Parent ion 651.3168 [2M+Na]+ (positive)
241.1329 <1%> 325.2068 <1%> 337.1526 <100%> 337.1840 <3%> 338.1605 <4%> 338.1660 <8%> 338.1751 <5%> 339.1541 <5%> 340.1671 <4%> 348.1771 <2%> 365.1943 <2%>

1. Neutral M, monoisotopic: 314.1630
2. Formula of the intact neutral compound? C18H22N2O3
3. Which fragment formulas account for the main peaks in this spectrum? 337.1526 C18H22N2NaO3+
4. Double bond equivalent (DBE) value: 9
5. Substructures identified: amide, lactam, benzene ring, furan
6. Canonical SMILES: CC(C)c1ccc2occ(C(=O)NC3CCC(=O)N(C)C3)c2c1
7. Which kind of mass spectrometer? Bruker timsTOF Pro 2
8. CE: 60 eV
9. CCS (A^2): 253.4
